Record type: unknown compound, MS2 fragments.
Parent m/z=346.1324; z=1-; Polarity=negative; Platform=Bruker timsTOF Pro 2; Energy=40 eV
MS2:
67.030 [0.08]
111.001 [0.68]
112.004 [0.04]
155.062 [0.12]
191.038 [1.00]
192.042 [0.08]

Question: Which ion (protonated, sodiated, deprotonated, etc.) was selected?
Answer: [M-H]-
Question: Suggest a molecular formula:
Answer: C18H22ClN3O2
Question: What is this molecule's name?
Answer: N-[2-(4-chlorophenyl)-2-(1H-imidazol-1-yl)ethyl]-3-(oxolan-3-yl)propanamide
Question: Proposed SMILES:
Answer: O=C(CCC1CCOC1)NCC(c1ccc(Cl)cc1)n1ccnc1
